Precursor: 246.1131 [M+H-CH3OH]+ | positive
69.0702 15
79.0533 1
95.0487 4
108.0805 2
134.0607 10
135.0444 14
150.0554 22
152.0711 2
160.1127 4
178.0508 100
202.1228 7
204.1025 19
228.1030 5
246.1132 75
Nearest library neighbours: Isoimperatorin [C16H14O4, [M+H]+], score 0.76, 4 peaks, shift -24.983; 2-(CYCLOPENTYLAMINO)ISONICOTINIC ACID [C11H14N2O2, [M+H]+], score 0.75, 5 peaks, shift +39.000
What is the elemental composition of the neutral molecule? C15H19NO4
Enter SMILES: COC1(CC(=O)Nc2ccc(C(=O)O)c(C)c2)CCC1
Which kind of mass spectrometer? Bruker timsTOF Pro 2
Which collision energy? 20 eV
Collision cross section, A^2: 159.8
